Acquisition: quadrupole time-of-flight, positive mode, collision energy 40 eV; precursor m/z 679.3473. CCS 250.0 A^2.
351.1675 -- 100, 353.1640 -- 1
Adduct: [2M+Na]+
Formula: C19H24N2O3
